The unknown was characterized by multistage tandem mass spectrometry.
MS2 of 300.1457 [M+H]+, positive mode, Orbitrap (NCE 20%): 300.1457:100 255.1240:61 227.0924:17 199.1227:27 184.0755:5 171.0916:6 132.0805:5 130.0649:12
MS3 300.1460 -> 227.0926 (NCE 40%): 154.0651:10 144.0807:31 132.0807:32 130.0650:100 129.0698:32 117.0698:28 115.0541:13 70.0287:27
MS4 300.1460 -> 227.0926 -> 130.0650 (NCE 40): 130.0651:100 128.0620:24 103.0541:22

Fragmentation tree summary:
C15H18N5O2+ -(C3H7NO)-> C12H11N4O+ -(C3H3N3O)-> C9H8N+
1. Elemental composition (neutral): C15H17N5O2
2. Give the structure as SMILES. CCn1nncc1C(=O)N1Cc2ccccc2CC1C(N)=O
